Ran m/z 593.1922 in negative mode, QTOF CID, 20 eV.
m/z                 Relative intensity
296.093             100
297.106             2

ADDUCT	[2M-H]-
FORMULA	C17H15NO4
